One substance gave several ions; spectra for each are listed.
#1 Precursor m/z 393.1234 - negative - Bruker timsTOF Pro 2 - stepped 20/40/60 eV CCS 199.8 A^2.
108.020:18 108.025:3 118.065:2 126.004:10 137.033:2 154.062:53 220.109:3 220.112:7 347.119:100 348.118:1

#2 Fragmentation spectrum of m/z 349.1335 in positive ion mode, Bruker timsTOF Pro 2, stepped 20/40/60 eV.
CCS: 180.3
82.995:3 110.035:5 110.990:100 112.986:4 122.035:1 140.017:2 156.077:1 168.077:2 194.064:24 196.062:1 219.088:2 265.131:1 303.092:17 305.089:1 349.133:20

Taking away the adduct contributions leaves 348.1252 from 393.1234 as [M+HCOO]-; 348.1262 from 349.1335 as [M+H]+.
Question: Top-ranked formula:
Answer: C16H20N4O3S
Question: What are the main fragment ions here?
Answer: from the [M+HCOO]- precursor, 347.119 C16H19N4O3S-, 154.062 C6H8N3O2-, 126.004 C5H4NOS-, 108.020 C4H2N3O-
Question: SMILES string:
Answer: CCOC(=O)c1c[nH]n(C2CCN(C(=O)c3cccs3)CC2)c1=N
